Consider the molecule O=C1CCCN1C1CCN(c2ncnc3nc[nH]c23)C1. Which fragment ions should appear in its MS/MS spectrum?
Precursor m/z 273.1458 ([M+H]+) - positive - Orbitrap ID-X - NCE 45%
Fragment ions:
110.0964 6 C7H12N+
138.0914 16 C8H12NO+
148.0618 34 C6H6N5+
171.0665 7 C9H7N4+
188.0931 100 C9H10N5+
227.1039 10 C11H11N6+
273.1459 19 C13H17N6O+
